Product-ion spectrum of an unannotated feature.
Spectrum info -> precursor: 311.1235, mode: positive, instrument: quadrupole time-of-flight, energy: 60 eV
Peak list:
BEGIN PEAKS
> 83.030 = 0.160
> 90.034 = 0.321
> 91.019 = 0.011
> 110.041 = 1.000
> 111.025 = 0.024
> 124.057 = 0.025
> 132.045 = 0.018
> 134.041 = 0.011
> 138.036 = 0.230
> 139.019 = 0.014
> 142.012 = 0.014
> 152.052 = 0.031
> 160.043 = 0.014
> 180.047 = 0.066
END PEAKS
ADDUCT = [M+H]+
FORMULA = C15H19FN2O2S
GROUPS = amide, thioether, benzene ring, aryl fluoride
SMILES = CC(=O)Nc1cc(C(=O)N2CCSC(C)C2C)ccc1F
NAME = N-[5-(2,3-dimethylthiomorpholine-4-carbonyl)-2-fluorophenyl]acetamide
